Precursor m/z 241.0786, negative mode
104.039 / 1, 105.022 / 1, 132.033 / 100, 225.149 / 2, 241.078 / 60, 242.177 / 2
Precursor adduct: [M-H]-
Formulas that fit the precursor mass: C14H11FN2O (+1.4 ppm), C6H18N4O2S2 (-5.1 ppm), C17H10N2 (+6.1 ppm); 18 CHNOPSFCl formulas within 10 ppm
What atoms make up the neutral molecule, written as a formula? C14H11FN2O
Main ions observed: 132.033 C7H4N2O-
Anyone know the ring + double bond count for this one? 10
SMILES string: Cc1ccn(Cc2cccc(F)c2)c(=O)c1C#N
Structure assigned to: 1-[(3-fluorophenyl)methyl]-4-methyl-2-oxo-1,2-dihydropyridine-3-carbonitrile
Instrument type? Bruker timsTOF Pro 2
Collision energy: 20 eV
